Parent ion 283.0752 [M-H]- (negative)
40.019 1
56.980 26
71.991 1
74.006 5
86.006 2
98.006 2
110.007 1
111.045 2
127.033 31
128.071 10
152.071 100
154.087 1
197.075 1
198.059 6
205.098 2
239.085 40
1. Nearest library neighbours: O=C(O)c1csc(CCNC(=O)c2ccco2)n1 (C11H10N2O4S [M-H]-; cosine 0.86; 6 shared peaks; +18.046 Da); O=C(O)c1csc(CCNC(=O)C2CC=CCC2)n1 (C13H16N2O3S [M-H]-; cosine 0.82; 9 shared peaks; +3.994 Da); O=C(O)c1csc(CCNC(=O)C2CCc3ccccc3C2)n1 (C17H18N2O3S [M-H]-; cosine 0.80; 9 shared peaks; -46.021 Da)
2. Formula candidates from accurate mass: C9H14F2N2O6 (+1.7 ppm), C12H16N2O4S (-2.1 ppm), C12H22ClFS2 (-3.8 ppm), C12H19ClF2OS (+4.1 ppm); 20 CHNOPSFCl formulas within 5 ppm
3. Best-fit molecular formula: C12H16N2O4S
4. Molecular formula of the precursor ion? C12H15N2O4S-
5. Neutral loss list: CO2 (carbon dioxide) to 239.085
6. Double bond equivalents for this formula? 6
7. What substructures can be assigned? carboxylic acid; amide; thiazole
8. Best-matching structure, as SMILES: O=C(O)c1csc(CCNC(=O)C2CCCCO2)n1
9. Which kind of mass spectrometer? Orbitrap ID-X
10. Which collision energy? NCE 30%
